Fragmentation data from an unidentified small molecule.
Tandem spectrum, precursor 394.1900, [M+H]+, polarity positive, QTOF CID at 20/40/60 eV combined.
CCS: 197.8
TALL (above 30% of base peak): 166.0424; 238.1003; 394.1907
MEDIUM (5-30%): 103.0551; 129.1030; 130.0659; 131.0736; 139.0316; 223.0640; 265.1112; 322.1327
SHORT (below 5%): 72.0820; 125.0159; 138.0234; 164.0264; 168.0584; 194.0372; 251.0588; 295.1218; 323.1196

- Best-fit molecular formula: C20H28ClN3O3
- Translate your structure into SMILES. CC1(C)COC(c2ccccc2Cl)CN1CC(=O)NCC(=O)N1CCCC1
